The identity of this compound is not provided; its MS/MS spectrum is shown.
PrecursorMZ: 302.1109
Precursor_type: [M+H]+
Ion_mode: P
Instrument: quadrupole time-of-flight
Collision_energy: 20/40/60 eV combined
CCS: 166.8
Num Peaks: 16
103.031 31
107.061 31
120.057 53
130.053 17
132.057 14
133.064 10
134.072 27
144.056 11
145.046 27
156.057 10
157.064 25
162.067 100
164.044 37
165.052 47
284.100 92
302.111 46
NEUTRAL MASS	301.1027
PRECURSOR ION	C16H14F2N3O+
FORMULA	C16H13F2N3O
GROUPS	alcohol; nitrile; benzene ring; pyridine; pyrrolidine; aryl fluoride
SMILES	N#Cc1cccnc1N1CC(O)CC1c1ccc(F)c(F)c1
